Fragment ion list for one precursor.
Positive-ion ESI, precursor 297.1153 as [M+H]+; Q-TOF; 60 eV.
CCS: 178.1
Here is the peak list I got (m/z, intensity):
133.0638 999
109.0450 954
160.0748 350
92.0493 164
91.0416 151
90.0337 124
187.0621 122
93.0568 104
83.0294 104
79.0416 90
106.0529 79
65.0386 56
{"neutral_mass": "296.1073", "precursor_ion": "C16H14FN4O+", "fragments": "109.0450 C7H6F+, 92.0493 C6H6N+, 90.0337 C6H4N+", "diagnostic_ions": "109.0450 = fluorobenzyl", "formula": "C16H13FN4O", "rdbe": "12", "groups": "amide; benzene ring; aryl fluoride", "smiles": "c1nncn1-c1cccc(NC(=O)Cc2cccc(F)c2)c1"}
